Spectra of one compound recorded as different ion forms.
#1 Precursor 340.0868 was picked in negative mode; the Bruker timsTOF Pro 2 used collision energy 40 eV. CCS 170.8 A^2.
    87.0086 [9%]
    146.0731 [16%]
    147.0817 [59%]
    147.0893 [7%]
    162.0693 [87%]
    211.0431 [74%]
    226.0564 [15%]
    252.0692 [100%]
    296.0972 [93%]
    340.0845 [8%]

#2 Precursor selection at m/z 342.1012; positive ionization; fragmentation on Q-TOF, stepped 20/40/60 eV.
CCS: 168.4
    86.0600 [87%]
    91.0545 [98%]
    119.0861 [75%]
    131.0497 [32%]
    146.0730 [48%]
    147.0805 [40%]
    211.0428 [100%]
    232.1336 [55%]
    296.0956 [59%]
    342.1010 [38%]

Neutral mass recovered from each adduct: 341.0941 from 340.0868 as [M-H]-; 341.0939 from 342.1012 as [M+H]+.
1. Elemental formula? C15H19NO6S
2. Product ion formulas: from the [M-H]- precursor, 296.0972 C14H18NO4S-, 252.0692 C12H14NO3S-, 211.0431 C10H11O3S-, 147.0817 C10H11O-, 146.0731 C10H10O-
3. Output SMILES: CC1(C)Cc2cccc(S(=O)(=O)N3CCOC(C(=O)O)C3)c2O1
